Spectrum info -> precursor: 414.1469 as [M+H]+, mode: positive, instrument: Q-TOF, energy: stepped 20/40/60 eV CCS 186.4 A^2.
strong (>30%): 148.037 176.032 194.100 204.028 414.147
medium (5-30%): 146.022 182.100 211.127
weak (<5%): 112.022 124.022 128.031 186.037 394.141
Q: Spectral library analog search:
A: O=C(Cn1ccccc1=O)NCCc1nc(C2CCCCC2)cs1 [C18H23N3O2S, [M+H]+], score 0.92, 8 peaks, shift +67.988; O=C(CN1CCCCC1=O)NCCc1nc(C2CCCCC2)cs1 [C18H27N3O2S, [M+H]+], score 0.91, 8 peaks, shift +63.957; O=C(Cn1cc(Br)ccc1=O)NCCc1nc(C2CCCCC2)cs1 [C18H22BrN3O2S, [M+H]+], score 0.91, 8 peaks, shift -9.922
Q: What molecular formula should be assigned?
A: C19H22F3N3O2S
Q: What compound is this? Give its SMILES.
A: O=C(Cn1cccc(C(F)(F)F)c1=O)NCCc1nc(C2CCCCC2)cs1
